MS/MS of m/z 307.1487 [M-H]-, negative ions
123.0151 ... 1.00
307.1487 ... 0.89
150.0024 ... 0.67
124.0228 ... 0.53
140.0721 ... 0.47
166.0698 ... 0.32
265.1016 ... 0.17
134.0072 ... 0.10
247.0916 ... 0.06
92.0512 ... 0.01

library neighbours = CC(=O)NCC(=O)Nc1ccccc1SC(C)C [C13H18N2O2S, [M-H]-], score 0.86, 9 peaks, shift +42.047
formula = C16H24N2O2S
name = 2,2-dimethyl-N-({[2-(propan-2-ylsulfanyl)phenyl]carbamoyl}methyl)propanamide
smiles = CC(C)Sc1ccccc1NC(=O)CNC(=O)C(C)(C)C
instrument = Bruker timsTOF Pro 2
collision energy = 20/40/60 eV combined
ccs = 177.0
